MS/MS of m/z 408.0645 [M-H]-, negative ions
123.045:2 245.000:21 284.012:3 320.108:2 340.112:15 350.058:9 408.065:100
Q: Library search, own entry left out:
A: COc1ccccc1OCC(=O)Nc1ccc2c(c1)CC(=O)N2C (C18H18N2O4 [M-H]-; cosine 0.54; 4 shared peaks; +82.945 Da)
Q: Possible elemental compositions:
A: C22H16ClNO5 (+0.2 ppm), C15H15F4N3O4S (-0.4 ppm), C17H17Cl2N5O3 (+2.3 ppm), C23H17ClFNOS (+3.5 ppm), C11H18ClF2N3O9 (+4.4 ppm); 109 CHNOPSFCl formulas within 5 ppm
Q: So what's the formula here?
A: C22H16ClNO5
Q: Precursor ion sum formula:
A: C22H15ClNO5-
Q: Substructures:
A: amide, methoxy, benzene ring, aryl chloride
Q: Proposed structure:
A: COc1ccc(OCC(=O)Nc2ccc3c(=O)c4cccc(Cl)c4oc3c2)cc1
Q: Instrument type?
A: Orbitrap ID-X
Q: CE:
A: NCE 20
